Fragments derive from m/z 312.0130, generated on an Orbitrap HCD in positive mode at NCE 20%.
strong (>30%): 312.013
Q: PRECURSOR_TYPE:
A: [M+H]+
Q: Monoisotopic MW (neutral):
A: 311.0058
Q: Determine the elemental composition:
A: C15H10BrN3
